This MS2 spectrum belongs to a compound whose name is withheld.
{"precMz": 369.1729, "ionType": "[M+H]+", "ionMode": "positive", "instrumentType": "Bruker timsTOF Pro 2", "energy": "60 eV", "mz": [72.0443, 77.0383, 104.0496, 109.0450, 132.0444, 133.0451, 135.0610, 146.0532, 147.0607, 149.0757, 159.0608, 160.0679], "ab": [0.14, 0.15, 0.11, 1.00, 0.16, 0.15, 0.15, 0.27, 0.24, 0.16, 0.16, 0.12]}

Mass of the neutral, [M+H]+ basis: 369.1729 - 1.0073 = 368.1656 Da
Of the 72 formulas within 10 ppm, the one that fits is C20H21FN4O2 (+2.1 ppm, RDBE 12).
Interpreting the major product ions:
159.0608 C11H8F+, loss of C9H14N4O2
149.0757 C10H10F+, loss of C10H12N4O2
147.0607 C10H8F+, loss of C10H14N4O2
146.0532 C10H7F+, loss of C10H15N4O2
135.0610 C9H8F+, loss of C11H14N4O2
133.0451 C9H6F+, loss of C11H16N4O2
109.0450 C7H6F+, loss of C13H16N4O2; fluorobenzyl
77.0383 C6H5+, loss of C14H17FN4O2; phenyl
72.0443 C3H6NO+, loss of C17H16FN3O
Observed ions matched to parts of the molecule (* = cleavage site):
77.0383 *c1cccc(*)c1
72.0443 *CNC(=O)C*
Record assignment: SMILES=O=C(Cn1nnc2ccccc21)NCC1(c2cccc(F)c2)CCOCC1; formula=C20H21FN4O2
